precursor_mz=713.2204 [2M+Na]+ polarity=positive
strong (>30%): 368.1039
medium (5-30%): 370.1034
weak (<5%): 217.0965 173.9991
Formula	C17H19N3O3S
Fragments	368.1039 C17H19N3NaO3S+
Rdbe	10
Smiles	NC(=O)CCN(C(=O)CSc1ccccn1)c1ccc(OC)cc1
Name	3-[N-(4-methoxyphenyl)-2-(pyridin-2-ylsulfanyl)acetamido]propanamide
Instrument	Bruker timsTOF Pro 2
Collision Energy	stepped 20/40/60 eV
Ccs	265.4
